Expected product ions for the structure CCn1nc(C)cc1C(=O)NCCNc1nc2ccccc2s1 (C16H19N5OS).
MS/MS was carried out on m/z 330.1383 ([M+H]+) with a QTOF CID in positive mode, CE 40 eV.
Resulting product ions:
137.0714 | 100
109.0400 | 88
180.1136 | 73
152.0823 | 67
151.0328 | 28
108.0560 | 22
177.0488 | 21
136.0874 | 12
139.0868 | 4
150.0376 | 3
220.0543 | 3
136.0221 | 2
111.0923 | 2
